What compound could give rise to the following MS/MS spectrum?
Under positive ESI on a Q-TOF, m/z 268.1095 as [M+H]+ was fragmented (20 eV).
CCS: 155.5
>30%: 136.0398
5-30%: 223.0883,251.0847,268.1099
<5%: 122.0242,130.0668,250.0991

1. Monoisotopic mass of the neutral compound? 267.1019
2. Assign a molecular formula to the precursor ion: C12H15FN3O3+
3. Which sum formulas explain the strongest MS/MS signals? 251.0847 C12H12FN2O3+, 223.0883 C11H12FN2O2+, 136.0398 C7H6NO2+
4. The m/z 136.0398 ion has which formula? C7H6NO2+
5. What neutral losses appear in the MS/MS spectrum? H3N (ammonia) to 251.0847; CH3NO (formamide (or NH3 + CO)) to 223.0883
6. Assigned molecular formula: C12H14FN3O3
7. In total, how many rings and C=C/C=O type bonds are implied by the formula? 7
8. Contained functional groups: amide; methoxy; pyridine; pyrrolidine
9. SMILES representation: COc1ncccc1C(=O)N1CC(F)CC1C(N)=O
10. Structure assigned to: (2S,4R)-4-fluoro-1-(2-methoxypyridine-3-carbonyl)pyrrolidine-2-carboxamide
